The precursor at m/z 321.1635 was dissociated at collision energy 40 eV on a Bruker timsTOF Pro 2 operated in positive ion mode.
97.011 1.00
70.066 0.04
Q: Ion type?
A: [M+H]+
Q: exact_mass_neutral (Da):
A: 320.1558
Q: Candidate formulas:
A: C17H24N2O2S (+1.2 ppm), C16H26ClFO3 (+2.4 ppm), C16H29ClO2S (-4.5 ppm); 34 CHNOPSFCl formulas within 10 ppm
Q: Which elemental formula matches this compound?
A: C17H24N2O2S
Q: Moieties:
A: urea; thiophene
Q: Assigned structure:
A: C1CC1N(Cc1cccs1)C(=O)NC1C2CCOC2C1(C)C
Q: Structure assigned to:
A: 1-cyclopropyl-3-{7,7-dimethyl-2-oxabicyclo[3.2.0]heptan-6-yl}-1-[(thiophen-2-yl)methyl]urea
